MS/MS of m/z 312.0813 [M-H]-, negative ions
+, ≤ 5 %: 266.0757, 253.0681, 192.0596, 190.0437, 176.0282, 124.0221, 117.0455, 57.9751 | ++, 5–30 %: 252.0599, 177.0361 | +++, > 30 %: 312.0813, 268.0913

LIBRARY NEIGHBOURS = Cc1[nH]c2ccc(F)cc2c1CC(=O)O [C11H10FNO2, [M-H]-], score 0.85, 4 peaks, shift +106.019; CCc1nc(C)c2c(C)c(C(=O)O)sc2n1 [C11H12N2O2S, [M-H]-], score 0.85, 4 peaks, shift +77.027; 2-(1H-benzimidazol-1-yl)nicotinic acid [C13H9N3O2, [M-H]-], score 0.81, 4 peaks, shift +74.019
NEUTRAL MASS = 313.0885
FORMULA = C16H15N3O2S
PRECURSOR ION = C16H14N3O2S-
FRAGMENTS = 268.0913 C15H14N3S-, 252.0599 C14H10N3S-
RDBE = 11
SMILES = Cc1nc(Nc2ccc(C(=O)O)cc2)c2c(C)c(C)sc2n1
INSTRUMENT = Orbitrap ID-X
COLLISION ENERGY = NCE 20/45/60 merged
